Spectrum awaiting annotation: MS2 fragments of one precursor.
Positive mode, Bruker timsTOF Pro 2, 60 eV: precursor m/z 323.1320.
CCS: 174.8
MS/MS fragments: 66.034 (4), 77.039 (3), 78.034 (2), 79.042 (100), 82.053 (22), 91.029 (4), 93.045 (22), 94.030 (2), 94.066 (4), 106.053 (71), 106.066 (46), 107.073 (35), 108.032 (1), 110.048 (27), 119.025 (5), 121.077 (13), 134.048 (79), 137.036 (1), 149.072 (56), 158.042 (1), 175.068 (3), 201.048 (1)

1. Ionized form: [M+H]+
2. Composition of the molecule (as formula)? C15H16F2N4O2
3. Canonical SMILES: C(C)(NC(=O)Nc1cccc(OCC(F)F)n1)c1ccncc1
4. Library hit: 3-[6-(2,2-difluoroethoxy)pyridin-2-yl]-1-[1-(pyridin-4-yl)ethyl]urea
